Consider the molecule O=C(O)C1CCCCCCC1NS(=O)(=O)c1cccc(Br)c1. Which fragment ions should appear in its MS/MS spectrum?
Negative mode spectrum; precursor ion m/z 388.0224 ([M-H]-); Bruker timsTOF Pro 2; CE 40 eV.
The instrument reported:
| Ion m/z | norm. int. | annotation |
| :--- | :--- | :--- |
| 78.918 | 26 | Br- |
| 154.949 | 3 | C6H4Br- |
| 218.912 | 18 | C6H4BrO2S- |
| 233.923 | 100 | C6H5BrNO2S- |
| 234.922 | 5 |  |
| 297.055 | 3 |  |
| 388.021 | 8 | C15H19BrNO4S- |
